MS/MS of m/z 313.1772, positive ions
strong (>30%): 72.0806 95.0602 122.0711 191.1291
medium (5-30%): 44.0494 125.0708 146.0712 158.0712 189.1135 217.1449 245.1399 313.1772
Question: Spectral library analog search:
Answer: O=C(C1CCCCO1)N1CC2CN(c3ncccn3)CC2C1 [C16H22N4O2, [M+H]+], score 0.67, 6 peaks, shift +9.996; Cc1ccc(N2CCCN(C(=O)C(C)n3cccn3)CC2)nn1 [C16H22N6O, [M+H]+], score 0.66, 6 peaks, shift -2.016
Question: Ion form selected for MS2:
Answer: [M+H]+
Question: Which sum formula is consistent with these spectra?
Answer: C16H20N6O
Question: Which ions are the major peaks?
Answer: 245.1399 C13H17N4O+, 191.1291 C10H15N4+, 189.1135 C10H13N4+, 146.0712 C8H8N3+, 122.0711 C6H8N3+, 95.0602 C5H7N2+, 72.0806 C4H10N+, 44.0494 C2H6N+
Question: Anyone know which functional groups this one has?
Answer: amide, pyrrolidine, pyrazole, pyrimidine
Question: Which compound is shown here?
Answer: 2-(1H-pyrazol-1-yl)-1-[5-(pyrimidin-2-yl)-octahydropyrrolo[3,4-c]pyrrol-2-yl]propan-1-one
Question: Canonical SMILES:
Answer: CC(C(=O)N1CC2CN(c3ncccn3)CC2C1)n1cccn1
Question: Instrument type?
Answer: Orbitrap ID-X
Question: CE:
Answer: NCE 45
